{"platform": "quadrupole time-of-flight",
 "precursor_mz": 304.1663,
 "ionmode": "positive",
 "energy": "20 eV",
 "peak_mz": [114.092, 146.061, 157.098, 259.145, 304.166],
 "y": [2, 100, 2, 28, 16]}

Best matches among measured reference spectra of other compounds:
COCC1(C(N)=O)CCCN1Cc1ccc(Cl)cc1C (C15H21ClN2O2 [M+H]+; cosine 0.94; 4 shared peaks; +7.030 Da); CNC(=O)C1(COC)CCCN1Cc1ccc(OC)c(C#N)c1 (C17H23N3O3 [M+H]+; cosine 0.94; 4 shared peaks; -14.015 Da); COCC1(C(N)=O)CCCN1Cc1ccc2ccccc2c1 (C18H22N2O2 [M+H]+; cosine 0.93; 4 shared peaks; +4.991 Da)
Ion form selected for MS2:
[M+H]+
Possible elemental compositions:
C11H24F3N3OS (-0.6 ppm), C16H21N3O3 (+2.4 ppm), C14H18FN7 (-5.8 ppm); 20 CHNOPSFCl formulas within 10 ppm
Which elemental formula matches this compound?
C16H21N3O3
From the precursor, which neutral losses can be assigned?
CH3NO (formamide (or NH3 + CO)) to 259.145
Substructure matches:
amide, methoxy, tertiary amine, nitrile, benzene ring, pyrrolidine
Enter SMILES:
COCC1(C(N)=O)CCCN1Cc1ccc(OC)c(C#N)c1
